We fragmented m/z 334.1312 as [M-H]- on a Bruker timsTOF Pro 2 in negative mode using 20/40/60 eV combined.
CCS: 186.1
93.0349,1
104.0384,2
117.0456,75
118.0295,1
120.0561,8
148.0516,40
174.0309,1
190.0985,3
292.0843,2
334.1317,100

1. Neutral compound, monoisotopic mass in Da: 335.1382
2. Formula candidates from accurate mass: C18H17N5O2 (+0.8 ppm), C15H26FNO2S2 (-1.3 ppm), C12H24F3NO4S (+2.0 ppm), C11H22N5O5P (+7.8 ppm), C12H21F4NO5 (+8.6 ppm); 48 CHNOPSFCl formulas within 10 ppm
3. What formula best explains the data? C18H17N5O2
4. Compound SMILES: CC(C)n1nc(-c2ccco2)cc1NC(=O)c1cnn2ccccc12
